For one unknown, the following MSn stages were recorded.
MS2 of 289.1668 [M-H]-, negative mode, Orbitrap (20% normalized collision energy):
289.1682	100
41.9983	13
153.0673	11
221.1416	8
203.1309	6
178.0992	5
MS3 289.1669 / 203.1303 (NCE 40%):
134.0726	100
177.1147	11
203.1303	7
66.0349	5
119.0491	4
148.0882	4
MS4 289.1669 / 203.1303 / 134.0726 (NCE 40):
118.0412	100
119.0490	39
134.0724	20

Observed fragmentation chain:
C15H21N4O2-, minus C4H6O2 gives C11H15N4-, minus C4H7N gives C7H8N3-
1. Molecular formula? C15H22N4O2
2. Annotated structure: CC(C)c1cc(C(=O)N2CCN(C(=O)C3CC3)CC2)n[nH]1
